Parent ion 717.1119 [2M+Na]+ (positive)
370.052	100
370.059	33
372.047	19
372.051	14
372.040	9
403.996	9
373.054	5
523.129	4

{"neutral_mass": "347.0608", "formula": "C15H14ClN5OS", "instrument": "Bruker timsTOF Pro 2", "collision_energy": "40 eV", "ccs": "254.8"}
